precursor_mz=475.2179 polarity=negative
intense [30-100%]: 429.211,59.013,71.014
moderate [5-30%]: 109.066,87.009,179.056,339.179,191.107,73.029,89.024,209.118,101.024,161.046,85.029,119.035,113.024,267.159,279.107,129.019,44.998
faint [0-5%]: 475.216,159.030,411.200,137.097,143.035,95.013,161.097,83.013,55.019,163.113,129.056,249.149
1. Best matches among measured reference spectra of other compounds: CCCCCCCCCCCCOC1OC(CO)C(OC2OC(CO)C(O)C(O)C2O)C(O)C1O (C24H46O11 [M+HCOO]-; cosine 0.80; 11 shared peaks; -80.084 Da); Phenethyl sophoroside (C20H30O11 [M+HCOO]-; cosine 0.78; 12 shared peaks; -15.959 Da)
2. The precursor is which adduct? [M+HCOO]-
3. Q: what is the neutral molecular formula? C21H34O9
4. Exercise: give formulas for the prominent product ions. 429.211 C21H33O9-, 191.107 C12H15O2-, 179.056 C6H11O6-, 109.066 C7H9O-, 87.009 C3H3O3-, 73.029 C3H5O2-, 71.014 C3H3O2-, 59.013 C2H3O2-
5. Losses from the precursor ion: CH2O2 (formic acid from the adduct) to 429.211
6. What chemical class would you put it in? Terpene glycosides
7. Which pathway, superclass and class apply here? Terpenoids > Sesquiterpenoids > Guaiane sesquiterpenoids
8. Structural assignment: CC1=C2CC(O)(C(C)(C)O)C(OC3OC(CO)C(O)C(O)C3O)CC(C)C2CC1=O
9. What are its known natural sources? Gardenia jasminoides
10. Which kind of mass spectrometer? Orbitrap ID-X
11. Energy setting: stepped or merged NCE 15/20/60
